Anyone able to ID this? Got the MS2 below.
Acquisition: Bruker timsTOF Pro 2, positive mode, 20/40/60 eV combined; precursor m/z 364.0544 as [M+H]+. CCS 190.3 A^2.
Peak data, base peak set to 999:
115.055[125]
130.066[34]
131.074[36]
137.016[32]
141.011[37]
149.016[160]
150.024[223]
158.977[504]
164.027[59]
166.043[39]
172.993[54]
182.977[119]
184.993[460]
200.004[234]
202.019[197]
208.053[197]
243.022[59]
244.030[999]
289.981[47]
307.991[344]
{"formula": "C15H19Cl2NO3S", "smiles": "CC(C)(C)S(=O)(=O)CC(=O)NC1CC1c1ccc(Cl)cc1Cl"}
